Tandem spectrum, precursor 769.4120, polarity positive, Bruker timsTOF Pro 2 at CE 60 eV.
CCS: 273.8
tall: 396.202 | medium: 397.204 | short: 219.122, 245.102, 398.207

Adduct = [2M+Na]+
Formula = C19H27N5O3
Precursor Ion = C38H54N10NaO6+
Fragments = 219.122 C9H16N4NaO+
Smiles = Cc1cccc(OCCNC(=O)NCCCn2nc3n(c2=O)CCCC3)c1
